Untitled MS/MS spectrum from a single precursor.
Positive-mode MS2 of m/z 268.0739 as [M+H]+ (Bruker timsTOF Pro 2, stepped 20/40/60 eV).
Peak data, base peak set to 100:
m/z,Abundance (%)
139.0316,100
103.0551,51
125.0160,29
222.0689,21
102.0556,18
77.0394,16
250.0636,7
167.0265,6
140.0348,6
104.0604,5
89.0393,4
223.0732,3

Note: [M+H]+ assumed; M = 268.0739 - 1.0073 = 267.0666 Da.
Filtering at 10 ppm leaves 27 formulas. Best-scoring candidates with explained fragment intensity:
C13H14ClNO3 +1.5 ppm, 97%
C12H14NO4P +2.2 ppm, 97%
C7H15ClN5O2P +5.4 ppm, 96%
C6H8F3N7O2 -9.5 ppm, 92%
Equal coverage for C13H14ClNO3 and C12H14NO4P in the MS/MS; the formula we report is C13H14ClNO3 (+1.5 ppm, RDBE 7).
Candidate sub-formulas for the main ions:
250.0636 C13H13ClNO2+, loss of water (H2O)
222.0689 C12H13ClNO+, loss of formic acid (or H2O + CO) (CH2O2)
167.0265 C9H8ClO+, loss of C4H7NO2
139.0316 C8H8Cl+, loss of C5H7NO3
125.0160 C7H6Cl+, loss of C6H9NO3; chlorobenzyl
103.0551 C8H7+, loss of C5H8ClNO3
102.0556 C4H8NO2+, loss of C9H7ClO
89.0393 C7H5+, loss of C6H10ClNO3
77.0394 C6H5+, loss of C7H10ClNO3; phenyl
Explained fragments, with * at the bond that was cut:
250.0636 *C(=O)C1(NC(=O)CCc2ccccc2Cl)CC1
222.0689 *C1(NC(=O)CCc2ccccc2Cl)CC1
167.0265 *C(=O)CCc1ccccc1Cl
139.0316 *CCc1ccccc1Cl
Confirmed: O=C(CCc1ccccc1Cl)NC1(C(=O)O)CC1 (C13H14ClNO3).
